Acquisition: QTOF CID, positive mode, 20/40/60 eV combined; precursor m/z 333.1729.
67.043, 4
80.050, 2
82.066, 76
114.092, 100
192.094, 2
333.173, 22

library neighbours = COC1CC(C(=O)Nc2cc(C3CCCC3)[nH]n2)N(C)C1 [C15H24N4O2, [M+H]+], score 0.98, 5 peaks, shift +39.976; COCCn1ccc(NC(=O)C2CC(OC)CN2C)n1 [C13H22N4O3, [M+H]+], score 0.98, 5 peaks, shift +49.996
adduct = [M+H]+
formula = C17H21FN4O2
groups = amide; methoxy; tertiary amine; benzene ring; pyrrolidine; pyrazole; aryl fluoride
smiles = COC1CC(C(=O)Nc2cc(-c3cc(C)ccc3F)n[nH]2)N(C)C1
name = (2S,4S)-N-[3-(2-fluoro-5-methylphenyl)-1H-pyrazol-5-yl]-4-methoxy-1-methylpyrrolidine-2-carboxamide
